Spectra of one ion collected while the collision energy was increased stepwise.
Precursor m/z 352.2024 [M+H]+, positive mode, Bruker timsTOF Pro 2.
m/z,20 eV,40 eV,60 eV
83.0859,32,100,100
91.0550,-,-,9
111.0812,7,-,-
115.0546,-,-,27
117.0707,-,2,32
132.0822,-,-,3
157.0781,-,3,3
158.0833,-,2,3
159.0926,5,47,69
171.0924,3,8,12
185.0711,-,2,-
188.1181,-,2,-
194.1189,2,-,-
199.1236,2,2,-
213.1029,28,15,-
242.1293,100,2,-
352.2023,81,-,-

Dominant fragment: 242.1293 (C14H16N3O+) at low energy, 83.0859 (C6H11+) at high energy.
Dominant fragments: 242.1293 C14H16N3O+, 213.1029 C13H13N2O+, 171.0924 C11H11N2+, 159.0926 C10H11N2+, 117.0707 C9H9+, 115.0546 C9H7+, 83.0859 C6H11+. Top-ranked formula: C21H25N3O2. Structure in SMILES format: O=C(C1CCCCC1)N1CC(c2nc(-c3ccc4c(c3)CCC4)no2)C1.
